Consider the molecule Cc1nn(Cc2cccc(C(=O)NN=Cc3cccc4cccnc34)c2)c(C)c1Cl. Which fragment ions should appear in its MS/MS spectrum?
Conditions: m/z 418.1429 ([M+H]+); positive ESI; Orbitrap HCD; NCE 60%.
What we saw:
strong [>30%]: 142.0653 / 155.0604 [C10H7N2+] / 160.0759 | medium [5-30%]: 89.0386 [C7H5+] / 115.0543 / 129.0574 [C9H7N+] / 134.0601 [C8H8NO+] / 143.0731 / 157.0762 [C10H9N2+] / 183.0920 [C12H11N2+] / 184.0997 [C12H12N2+] / 217.0887 / 219.0686 [C12H12ClN2+] / 242.0844 / 243.0921 / 247.0633 [C13H12ClN2O+]
